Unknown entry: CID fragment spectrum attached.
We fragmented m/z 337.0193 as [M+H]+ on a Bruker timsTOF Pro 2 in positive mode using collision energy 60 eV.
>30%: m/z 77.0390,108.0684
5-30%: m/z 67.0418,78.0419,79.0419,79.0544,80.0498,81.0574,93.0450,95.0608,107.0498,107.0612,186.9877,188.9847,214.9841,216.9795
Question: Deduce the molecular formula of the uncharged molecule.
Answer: C14H13BrN2O3
Question: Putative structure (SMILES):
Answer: Cn1cc(Br)cc(NC(=O)COc2ccccc2)c1=O
Question: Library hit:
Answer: N-(5-bromo-1-methyl-2-oxo-1,2-dihydropyridin-3-yl)-2-phenoxyacetamide
